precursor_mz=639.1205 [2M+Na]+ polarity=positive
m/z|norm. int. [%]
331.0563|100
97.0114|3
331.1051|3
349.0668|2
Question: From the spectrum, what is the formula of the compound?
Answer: C14H16N2O2S2
Question: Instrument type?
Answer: Bruker timsTOF Pro 2
Question: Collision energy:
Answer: 60 eV
Question: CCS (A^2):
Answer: 261.3
